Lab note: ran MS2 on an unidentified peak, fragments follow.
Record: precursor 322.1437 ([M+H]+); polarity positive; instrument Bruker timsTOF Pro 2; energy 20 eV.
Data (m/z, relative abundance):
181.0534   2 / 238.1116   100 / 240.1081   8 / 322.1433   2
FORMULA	C15H20ClN5O
SMILES	Cc1noc(C(C)N2CCN(Cc3ccncc3Cl)CC2)n1
